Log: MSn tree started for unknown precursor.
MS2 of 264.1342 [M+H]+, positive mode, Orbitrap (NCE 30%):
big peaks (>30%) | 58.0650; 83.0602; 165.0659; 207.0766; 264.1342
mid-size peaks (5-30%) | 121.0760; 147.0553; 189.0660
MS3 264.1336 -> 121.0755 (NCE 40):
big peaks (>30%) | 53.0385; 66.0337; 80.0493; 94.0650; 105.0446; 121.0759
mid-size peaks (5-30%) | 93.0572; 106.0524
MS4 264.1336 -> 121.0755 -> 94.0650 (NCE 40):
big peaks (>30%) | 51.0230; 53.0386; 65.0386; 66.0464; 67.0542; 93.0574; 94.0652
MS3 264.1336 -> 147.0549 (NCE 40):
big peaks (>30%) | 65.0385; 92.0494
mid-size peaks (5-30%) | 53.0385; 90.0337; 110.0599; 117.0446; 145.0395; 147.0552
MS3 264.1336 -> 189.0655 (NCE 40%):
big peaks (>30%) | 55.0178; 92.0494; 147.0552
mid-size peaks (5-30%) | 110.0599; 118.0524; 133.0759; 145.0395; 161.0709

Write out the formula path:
C13H18N3O3+ -(C6H9NO3)-> C7H9N2+ -(CHN)-> C6H8N+
C13H18N3O3+ -(C5H11NO2)-> C8H7N2O+
C13H18N3O3+ -(C3H9NO)-> C10H9N2O2+
{"formula": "C13H17N3O3", "smiles": "C1(N2C(=O)CCC(C(=O)O)C2c2ccnn2C)CC1", "name": "1-cyclopropyl-2-(1-methyl-1H-pyrazol-5-yl)-6-oxopiperidine-3-carboxylic acid"}
